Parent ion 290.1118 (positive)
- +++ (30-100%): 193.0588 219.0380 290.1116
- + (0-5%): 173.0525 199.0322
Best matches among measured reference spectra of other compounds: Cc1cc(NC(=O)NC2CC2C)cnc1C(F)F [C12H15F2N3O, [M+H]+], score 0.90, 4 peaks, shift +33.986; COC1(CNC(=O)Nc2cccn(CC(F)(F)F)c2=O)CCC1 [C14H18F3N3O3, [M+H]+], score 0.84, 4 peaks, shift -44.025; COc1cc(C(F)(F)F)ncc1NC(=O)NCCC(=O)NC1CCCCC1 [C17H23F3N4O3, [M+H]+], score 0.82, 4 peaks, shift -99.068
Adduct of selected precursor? [M+H]+
Formula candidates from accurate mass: C8H20ClN3O6 (+1.6 ppm), C12H14F3N3O2 (+2.5 ppm), C10H19F3NO3P (-3.3 ppm), C15H13F2N3O (+6.4 ppm), C14H21ClFNS (-7.6 ppm); 27 CHNOPSFCl formulas within 10 ppm
Which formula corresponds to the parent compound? C12H14F3N3O2
Enter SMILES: COc1cc(C(F)(F)F)ncc1NC(=O)NCC1CC1
Instrument: Bruker timsTOF Pro 2
Which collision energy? 20 eV
Collision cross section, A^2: 165.6
